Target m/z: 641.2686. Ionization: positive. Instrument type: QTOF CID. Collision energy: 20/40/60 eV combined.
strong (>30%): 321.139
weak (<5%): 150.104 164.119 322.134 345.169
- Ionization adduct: [2M+H]+
- Neutral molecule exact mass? 320.1307
- Proposed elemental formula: C15H20N4O2S
- From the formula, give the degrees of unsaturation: 8
- Compound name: N-[3-(propan-2-yl)-5H,6H,7H,8H-[1,2,4]triazolo[4,3-a]pyridin-6-yl]benzenesulfonamide
- Please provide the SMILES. C1(NS(=O)(=O)c2ccccc2)CCc2nnc(C(C)C)n2C1
